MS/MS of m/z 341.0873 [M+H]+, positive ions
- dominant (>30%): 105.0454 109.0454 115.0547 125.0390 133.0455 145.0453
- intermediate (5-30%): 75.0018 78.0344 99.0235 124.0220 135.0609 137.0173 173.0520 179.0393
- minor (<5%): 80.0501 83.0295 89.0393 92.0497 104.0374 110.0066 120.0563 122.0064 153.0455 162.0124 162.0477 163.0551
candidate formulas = C16H20O4S2 (-0.8 ppm), C17H13FN4OS (+1.8 ppm), C16H12N4O5 (-2.2 ppm); 100 CHNOPSFCl formulas within 10 ppm
formula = C17H13FN4OS
precursor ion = C17H14FN4OS+
fragments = 163.0551 C10H8FO+; 145.0453 C10H6F+; 135.0609 C9H8F+; 133.0455 C9H6F+; 125.0390 C10H5+; 115.0547 C9H7+; 109.0454 C7H6F+
smiles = O=C(Nc1nnc(-c2ccccn2)s1)C1CC1c1ccc(F)cc1
name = 2-(4-fluorophenyl)-N-[5-(pyridin-2-yl)-1,3,4-thiadiazol-2-yl]cyclopropane-1-carboxamide
instrument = Bruker timsTOF Pro 2
collision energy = 60 eV
ccs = 184.5
